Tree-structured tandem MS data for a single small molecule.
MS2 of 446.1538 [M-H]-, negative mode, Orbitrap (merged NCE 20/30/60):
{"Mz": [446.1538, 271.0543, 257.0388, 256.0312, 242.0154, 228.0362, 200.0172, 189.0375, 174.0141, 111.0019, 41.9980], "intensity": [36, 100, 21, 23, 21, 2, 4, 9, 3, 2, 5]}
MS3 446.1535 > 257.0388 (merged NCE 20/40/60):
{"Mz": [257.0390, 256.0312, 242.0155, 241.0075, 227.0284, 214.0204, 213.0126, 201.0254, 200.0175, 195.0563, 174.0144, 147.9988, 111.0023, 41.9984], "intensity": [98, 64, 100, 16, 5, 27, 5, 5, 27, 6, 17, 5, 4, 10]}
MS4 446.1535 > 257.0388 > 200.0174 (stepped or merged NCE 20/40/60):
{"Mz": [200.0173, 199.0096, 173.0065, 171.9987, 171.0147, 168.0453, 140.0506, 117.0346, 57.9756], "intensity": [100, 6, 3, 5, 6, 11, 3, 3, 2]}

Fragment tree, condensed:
C25H24N3O3S- -(C12H15NO)-> C13H9N2O2S- -(C2H3NO)-> C11H6NOS-
- Neutral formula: C25H25N3O3S
- What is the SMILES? CCc1cccc(CC)c1NC(=O)Cn1cnc2scc(-c3ccc(OC)cc3)c2c1=O
- Proper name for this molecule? N-(2,6-diethylphenyl)-2-(5-(4-methoxyphenyl)-4-oxothieno[2,3-d]pyrimidin-3(4H)-yl)acetamide
